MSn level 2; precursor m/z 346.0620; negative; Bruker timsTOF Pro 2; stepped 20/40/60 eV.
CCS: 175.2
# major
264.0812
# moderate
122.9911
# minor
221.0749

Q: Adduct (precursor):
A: [M+HCOO]-
Q: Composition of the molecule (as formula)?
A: C12H16ClN3O2S
Q: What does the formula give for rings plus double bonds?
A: 6
Q: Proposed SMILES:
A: NC(=O)N1CCCN(C(=O)Cc2ccc(Cl)s2)CC1
